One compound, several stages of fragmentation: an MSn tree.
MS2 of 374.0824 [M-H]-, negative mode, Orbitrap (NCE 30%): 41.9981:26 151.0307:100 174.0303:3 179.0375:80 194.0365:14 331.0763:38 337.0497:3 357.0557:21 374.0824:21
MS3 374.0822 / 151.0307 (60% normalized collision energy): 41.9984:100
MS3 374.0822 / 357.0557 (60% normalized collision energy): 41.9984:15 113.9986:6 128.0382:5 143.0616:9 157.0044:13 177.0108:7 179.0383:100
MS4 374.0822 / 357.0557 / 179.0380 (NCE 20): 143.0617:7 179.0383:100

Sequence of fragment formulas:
C17H14ClFN5O2-, minus C7H11ClFN3O2 gives C10H3N2-
C17H14ClFN5O2-, minus H3N gives C17H11ClFN4O2-, minus C8H3FN2O2 gives C9H8ClN2-
Assigned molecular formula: C17H15ClFN5O2. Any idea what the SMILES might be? CCc1nc2ccc(Cl)cn2c1C(=O)Nc1ccc(F)c(NC(N)=O)c1.
